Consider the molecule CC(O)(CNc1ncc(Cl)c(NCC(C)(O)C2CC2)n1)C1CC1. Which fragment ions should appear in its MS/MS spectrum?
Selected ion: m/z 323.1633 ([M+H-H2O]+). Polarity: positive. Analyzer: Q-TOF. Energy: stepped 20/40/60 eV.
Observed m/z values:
305.154:100 323.166:74 188.096:17 143.026:15 183.041:14 181.038:12 154.086:10 126.091:10 196.060:9 225.091:7 81.071:7 288.129:7 225.099:5 112.988:4 128.001:4 74.017:4
